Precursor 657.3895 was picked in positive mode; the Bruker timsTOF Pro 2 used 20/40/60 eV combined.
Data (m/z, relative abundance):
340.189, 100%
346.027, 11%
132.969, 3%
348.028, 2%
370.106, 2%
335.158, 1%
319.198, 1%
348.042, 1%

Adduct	[2M+Na]+
Formula	C19H27NO3
Precursor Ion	C38H54N2NaO6+
